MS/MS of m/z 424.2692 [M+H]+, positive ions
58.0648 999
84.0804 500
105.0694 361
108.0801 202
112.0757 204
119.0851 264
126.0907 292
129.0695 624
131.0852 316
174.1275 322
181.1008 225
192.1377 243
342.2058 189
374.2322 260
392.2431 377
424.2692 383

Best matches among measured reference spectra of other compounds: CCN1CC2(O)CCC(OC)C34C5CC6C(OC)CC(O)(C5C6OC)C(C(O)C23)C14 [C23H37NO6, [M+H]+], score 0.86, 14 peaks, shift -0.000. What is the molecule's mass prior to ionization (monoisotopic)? 423.2621. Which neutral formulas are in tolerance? C23H37NO6 (-0.4 ppm), C19H33F4N5O (-0.5 ppm), C16H37N7O4S (-2.0 ppm), C22H32F3N5 (+2.2 ppm), C24H33N5O2 (-3.5 ppm); 19 CHNOPSFCl formulas within 5 ppm. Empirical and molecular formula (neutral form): C23H37NO6. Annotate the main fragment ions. 392.2431 C22H34NO5+, 174.1275 C12H16N+, 129.0695 C10H9+, 84.0804 C5H10N+, 58.0648 C3H8N+. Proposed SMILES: CCN1CC2(O)CCC(OC)C34C1C(CC23)C1(O)CC(OC)C2CC4C1(O)C2OC. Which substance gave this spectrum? Lappaconine. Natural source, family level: Ranunculaceae. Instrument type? Orbitrap ID-X. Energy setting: NCE 60.
